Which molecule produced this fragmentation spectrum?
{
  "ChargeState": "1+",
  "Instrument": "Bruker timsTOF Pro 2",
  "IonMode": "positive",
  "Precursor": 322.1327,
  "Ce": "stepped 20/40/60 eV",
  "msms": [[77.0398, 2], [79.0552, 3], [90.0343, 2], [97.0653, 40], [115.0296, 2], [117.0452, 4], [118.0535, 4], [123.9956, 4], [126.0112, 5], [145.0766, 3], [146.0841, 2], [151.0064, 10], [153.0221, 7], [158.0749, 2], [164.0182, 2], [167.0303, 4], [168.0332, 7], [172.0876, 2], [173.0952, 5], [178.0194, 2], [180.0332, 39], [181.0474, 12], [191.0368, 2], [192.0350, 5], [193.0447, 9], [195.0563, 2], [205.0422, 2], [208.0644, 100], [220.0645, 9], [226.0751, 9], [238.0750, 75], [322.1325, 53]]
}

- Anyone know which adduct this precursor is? [M+H]+
- Formula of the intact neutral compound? C16H20ClN3O2
- Can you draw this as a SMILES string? Cc1c(Cl)cnc(N2CC(C)OC3(CCCOC3)C2)c1C#N
